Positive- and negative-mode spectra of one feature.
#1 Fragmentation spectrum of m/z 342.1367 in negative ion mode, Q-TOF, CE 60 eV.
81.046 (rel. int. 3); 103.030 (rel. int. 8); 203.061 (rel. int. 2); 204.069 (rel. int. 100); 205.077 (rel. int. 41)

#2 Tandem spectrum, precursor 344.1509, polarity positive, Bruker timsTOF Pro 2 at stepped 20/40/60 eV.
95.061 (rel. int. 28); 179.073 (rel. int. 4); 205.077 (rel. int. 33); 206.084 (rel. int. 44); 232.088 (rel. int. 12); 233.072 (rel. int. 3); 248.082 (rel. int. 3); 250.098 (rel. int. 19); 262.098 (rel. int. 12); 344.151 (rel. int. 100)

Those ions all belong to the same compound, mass 343.1440 from 342.1367 as [M-H]-, 343.1436 from 344.1509 as [M+H]+.
Question: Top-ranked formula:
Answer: C20H17N5O
Question: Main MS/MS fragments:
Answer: from the [M-H]- precursor, 205.077 C14H9N2-, 204.069 C14H8N2-
Question: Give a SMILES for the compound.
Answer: c1(-c2ccncc2)cc(C(=O)NCc2ccnn2C)c2ccccc2n1
Question: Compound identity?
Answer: N-[(1-methyl-1H-pyrazol-5-yl)methyl]-2-(pyridin-4-yl)quinoline-4-carboxamide
